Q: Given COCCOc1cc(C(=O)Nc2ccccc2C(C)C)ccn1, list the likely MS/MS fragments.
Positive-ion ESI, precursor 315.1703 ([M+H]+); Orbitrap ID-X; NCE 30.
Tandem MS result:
59.0490	623
212.1185	82
215.0817	477
239.1180	47
241.0973	42
257.1285	999
283.1445	206
315.1694	49
